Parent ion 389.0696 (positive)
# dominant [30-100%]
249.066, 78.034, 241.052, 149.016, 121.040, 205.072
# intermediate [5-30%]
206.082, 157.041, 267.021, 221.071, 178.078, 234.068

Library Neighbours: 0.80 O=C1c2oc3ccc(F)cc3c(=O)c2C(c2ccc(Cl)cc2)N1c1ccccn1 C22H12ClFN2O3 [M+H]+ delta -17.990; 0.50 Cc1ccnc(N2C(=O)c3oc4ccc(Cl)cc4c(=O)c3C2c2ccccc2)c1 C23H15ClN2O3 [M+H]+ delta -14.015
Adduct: [M+H]+
Candidate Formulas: C14H13N8O2PS (+0.9 ppm), C9H20ClF3N4O3S2 (+1.5 ppm), C22H13ClN2O3 (+2.2 ppm), C23H16O2S2 (+8.1 ppm), C14H20Cl2F2N2O2S (+8.4 ppm); 209 CHNOPSFCl formulas within 10 ppm
Formula: C22H13ClN2O3
Fragments: 249.066 C15H9N2O2+; 121.040 C6H5N2O+; 78.034 C5H4N+
Smiles: O=C1c2oc3ccccc3c(=O)c2C(c2ccc(Cl)cc2)N1c1ccccn1
Instrument: Bruker timsTOF Pro 2
Collision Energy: 60 eV
Ccs: 189.4
